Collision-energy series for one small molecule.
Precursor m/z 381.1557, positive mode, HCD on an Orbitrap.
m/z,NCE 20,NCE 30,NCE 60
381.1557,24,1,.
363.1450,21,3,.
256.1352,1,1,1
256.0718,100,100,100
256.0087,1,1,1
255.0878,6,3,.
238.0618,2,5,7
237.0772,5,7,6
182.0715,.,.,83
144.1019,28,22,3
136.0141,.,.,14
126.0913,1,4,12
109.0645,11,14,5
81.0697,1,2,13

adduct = [M+H]+
fragments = 363.1450 C20H19N4O3+, 182.0715 C11H8N3+, 144.1019 C7H14NO2+, 126.0913 C7H12NO+, 109.0645 C7H9O+, 81.0697 C6H9+
formula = C20H20N4O4
smiles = O=C(NC1CCCCC1C(=O)O)c1c[nH]n2c(=O)cc(-c3ccccc3)nc12
